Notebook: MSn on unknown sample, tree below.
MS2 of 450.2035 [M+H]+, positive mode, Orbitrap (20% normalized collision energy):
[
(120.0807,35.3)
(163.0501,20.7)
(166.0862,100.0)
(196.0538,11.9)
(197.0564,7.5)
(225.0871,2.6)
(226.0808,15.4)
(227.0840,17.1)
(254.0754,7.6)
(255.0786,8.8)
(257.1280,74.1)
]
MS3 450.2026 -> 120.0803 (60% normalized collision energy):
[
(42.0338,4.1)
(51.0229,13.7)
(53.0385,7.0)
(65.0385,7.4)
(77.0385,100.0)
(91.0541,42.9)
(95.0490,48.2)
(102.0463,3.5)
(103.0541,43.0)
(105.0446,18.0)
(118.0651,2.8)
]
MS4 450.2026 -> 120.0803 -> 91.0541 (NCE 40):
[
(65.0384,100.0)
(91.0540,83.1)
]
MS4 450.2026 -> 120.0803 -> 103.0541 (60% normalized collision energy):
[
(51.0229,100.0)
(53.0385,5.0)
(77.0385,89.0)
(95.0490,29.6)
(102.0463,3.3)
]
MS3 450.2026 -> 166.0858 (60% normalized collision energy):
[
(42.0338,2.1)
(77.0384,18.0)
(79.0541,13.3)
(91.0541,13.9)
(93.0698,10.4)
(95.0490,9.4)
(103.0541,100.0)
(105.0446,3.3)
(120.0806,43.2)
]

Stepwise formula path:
C25H28N3O5+ -(C17H18N2O5)-> C8H10N+ -(CH3N)-> C7H7+
C25H28N3O5+ -(C17H18N2O5)-> C8H10N+ -(H3N)-> C8H7+
C25H28N3O5+ -(C16H16N2O3)-> C9H12NO2+
Q: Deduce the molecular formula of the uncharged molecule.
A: C25H27N3O5
Q: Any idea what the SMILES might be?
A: O=C(NC(Cc1ccccc1)C(=O)O)C1CCC(Cn2c(=O)[nH]c3ccccc3c2=O)CC1
